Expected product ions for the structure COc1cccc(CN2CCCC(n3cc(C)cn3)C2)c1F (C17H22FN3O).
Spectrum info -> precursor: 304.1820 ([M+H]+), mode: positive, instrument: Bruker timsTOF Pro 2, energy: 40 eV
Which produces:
INTENSE (30-100%): 139.056 [C8H8FO+]. MODERATE (5-30%): 109.046 [C7H6F+]	222.130 [C13H17FNO+].
CCS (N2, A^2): 170.4
